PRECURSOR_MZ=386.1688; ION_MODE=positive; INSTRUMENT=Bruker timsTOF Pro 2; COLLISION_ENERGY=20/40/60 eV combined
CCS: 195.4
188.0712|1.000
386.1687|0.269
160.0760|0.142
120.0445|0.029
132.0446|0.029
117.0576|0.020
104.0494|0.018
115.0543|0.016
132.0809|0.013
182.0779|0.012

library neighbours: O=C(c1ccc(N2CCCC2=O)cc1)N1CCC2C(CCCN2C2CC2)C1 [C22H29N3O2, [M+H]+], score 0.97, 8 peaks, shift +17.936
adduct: [M+H]+
neutral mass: 385.1602
candidate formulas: C15H29ClFN3O3S (+3.4 ppm), C21H21F2N3O2 (+3.5 ppm), C15H26F3N3O3S (-8.2 ppm); 86 CHNOPSFCl formulas within 10 ppm
formula: C21H21F2N3O2
smiles: O=C(NC1CCN(c2c(F)cccc2F)C1)c1ccc(N2CCCC2=O)cc1
name: N-[1-(2,6-difluorophenyl)pyrrolidin-3-yl]-4-(2-oxopyrrolidin-1-yl)benzamide
